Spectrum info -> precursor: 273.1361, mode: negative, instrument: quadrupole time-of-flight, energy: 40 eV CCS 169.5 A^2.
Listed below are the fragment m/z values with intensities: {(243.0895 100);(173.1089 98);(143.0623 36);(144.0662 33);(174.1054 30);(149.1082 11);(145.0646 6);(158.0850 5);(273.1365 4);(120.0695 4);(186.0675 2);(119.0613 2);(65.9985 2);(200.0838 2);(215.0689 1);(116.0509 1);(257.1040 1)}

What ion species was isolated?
[M-H]-
Neutral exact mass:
274.1430
What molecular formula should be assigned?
C14H18N4O2
Which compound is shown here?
6-({3-[ethyl(methyl)amino]phenyl}amino)-3-methyl-1,2,3,4-tetrahydropyrimidine-2,4-dione
Structural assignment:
c1(Nc2cccc(N(C)CC)c2)cc(=O)n(C)c(=O)[nH]1
